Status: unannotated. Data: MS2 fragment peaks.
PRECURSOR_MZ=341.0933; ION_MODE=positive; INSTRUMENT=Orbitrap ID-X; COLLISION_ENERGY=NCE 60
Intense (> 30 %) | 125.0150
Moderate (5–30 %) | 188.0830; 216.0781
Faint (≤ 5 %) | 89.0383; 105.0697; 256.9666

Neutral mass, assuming [M+H]+: 341.0933 - 1.0073 = 340.0860 Da.
Mass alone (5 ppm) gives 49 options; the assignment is C20H17ClO3, error -1.8 ppm, RDBE 12.
Breaking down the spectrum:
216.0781 C13H12O3+, loss of C7H6Cl
188.0830 C12H12O2+, loss of C8H6ClO
125.0150 C7H6Cl+, loss of C13H12O3; chlorobenzyl
Pieces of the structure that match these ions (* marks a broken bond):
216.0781 *Oc1ccc2c3c(c(=O)oc2c1)CCCC3
125.0150 *Cc1ccccc1Cl
Final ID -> O=c1oc2cc(OCc3ccccc3Cl)ccc2c2c1CCCC2 | C20H17ClO3
